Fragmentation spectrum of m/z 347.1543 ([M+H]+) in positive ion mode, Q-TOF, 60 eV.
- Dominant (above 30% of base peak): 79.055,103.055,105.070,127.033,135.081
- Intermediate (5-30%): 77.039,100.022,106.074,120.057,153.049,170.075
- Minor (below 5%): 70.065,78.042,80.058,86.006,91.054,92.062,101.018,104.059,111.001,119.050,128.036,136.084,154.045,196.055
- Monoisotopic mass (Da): 346.1463
- Possible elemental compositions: C12H26O11 (-1.4 ppm), C17H22N4O2S (+2.0 ppm), C14H24Cl2N6 (+8.9 ppm), C14H23F5N2S (-9.2 ppm); 69 CHNOPSFCl formulas within 10 ppm
- Formula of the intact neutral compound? C17H22N4O2S
- Fragment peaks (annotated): 135.081 C9H11O+, 127.033 C5H7N2S+, 105.070 C8H9+
- Resolved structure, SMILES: COc1ccccc1C(C)NC(=O)N1CCN(c2nccs2)CC1
